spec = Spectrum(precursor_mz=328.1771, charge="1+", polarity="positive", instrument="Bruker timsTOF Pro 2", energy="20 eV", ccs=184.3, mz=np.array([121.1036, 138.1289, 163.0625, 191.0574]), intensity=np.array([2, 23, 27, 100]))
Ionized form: [M+H-H2O]+. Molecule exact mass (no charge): 345.1801. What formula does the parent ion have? C17H22N5O2+. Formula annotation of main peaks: 191.0574 C8H7N4O2+, 163.0625 C7H7N4O+, 138.1289 C9H16N+. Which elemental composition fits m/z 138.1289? C9H16N+. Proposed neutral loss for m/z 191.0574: C9H15N. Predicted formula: C17H23N5O3. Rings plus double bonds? 9. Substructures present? amide, alcohol, piperidine, pyrazole, pyrimidine. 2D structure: Cn1ncc2c(=O)n(CC(=O)N3CCC(O)(C4CCC4)CC3)cnc21.
